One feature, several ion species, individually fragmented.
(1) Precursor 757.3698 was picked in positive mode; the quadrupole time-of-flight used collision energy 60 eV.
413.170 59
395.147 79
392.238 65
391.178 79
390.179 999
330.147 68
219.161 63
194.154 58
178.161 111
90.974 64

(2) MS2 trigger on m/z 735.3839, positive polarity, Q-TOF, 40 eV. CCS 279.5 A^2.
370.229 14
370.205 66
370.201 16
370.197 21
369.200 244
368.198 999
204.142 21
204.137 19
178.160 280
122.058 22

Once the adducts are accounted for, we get 367.1903 from 757.3698 as [2M+Na]+, 367.1883 from 735.3839 as [2M+H]+.
1. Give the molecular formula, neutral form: C21H25N3O3
2. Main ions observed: from the [2M+Na]+ precursor, 390.179 C21H25N3NaO3+; 330.147 C20H21NNaO2+; 178.161 C12H20N+
3. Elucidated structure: Cc1cc(C(=O)Nc2ccc3c(c2)NC(=O)CO3)c(C)n1C1CCCCC1
